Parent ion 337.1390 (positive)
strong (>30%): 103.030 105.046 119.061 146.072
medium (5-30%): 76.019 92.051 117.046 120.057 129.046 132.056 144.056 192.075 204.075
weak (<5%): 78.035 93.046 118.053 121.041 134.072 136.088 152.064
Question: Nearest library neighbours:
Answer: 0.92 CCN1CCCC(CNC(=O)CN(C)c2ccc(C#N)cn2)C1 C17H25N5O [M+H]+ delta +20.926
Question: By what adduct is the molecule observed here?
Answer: [M+H]+
Question: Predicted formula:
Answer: C15H15F3N6
Question: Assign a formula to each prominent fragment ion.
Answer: 204.075 C8H9F3N3+; 192.075 C7H9F3N3+; 146.072 C8H8N3+; 120.057 C6H6N3+; 119.061 C7H7N2+; 105.046 C6H5N2+; 103.030 C6H3N2+; 76.019 C5H2N+
Question: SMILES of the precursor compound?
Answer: CN(Cc1nnc2n1CCCC2C(F)(F)F)c1ccc(C#N)cn1
Question: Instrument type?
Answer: Bruker timsTOF Pro 2
Question: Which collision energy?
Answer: 60 eV
Question: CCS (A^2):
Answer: 175.7
